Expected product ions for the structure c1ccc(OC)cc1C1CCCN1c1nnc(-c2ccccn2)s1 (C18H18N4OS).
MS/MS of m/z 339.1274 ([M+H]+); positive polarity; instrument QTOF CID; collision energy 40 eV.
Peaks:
strong (>30%): 161.0970 [C11H13O+] 146.0735 191.0398 [C8H7N4S+] 91.0549 [C7H7+]
medium (5-30%): 121.0655 [C8H9O+] 129.0706 [C10H9+] 339.1287 [C18H19N4OS+] 119.0501 [C8H7O+] 107.0498 [C7H7O+] 131.0862 [C10H11+] 179.0402 [C7H7N4S+] 105.0707 [C8H9+] 131.0499 [C9H7O+] 130.0780 [C10H10+] 128.0627 [C10H8+] 162.0128 [C7H4N3S+]
CCS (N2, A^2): 178.6
